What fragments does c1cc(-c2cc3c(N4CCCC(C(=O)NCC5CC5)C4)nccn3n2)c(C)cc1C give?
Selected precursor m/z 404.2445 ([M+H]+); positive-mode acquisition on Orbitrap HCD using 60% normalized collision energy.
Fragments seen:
240.113 | 100
67.054 | 81
333.171 | 70
94.065 | 54
305.176 | 45
112.075 | 35
53.038 | 24
315.160 | 24
